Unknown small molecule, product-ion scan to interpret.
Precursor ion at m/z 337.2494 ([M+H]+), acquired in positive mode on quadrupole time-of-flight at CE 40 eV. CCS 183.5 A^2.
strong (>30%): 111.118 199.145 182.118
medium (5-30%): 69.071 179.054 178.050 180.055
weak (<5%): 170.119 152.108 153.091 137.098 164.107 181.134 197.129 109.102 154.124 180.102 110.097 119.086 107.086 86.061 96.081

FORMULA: C19H32N2O3
SMILES: CC1(C(=O)N2CCC(C3OCCC3C(N)=O)CC2)CCCCCC1
